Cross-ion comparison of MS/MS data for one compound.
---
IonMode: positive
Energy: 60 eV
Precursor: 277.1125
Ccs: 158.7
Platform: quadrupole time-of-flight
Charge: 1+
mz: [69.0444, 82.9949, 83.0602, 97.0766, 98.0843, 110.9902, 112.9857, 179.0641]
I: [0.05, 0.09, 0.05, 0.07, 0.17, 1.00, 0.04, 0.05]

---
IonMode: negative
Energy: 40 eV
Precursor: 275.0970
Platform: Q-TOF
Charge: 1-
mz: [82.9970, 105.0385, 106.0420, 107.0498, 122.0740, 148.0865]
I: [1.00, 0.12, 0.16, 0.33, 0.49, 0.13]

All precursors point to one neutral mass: 276.1052 from 277.1125 as [M+H]+; 276.1043 from 275.0970 as [M-H]-.
1. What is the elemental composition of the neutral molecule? C13H16N4OS
2. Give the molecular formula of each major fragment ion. from the [M+H]+ precursor, 179.0641 C9H11N2S+, 110.9902 C5H3OS+, 98.0843 C5H10N2+, 97.0766 C5H9N2+, 82.9949 C4H3S+
3. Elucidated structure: CN1CCN(C(=O)c2cccs2)CC1c1ncc[nH]1
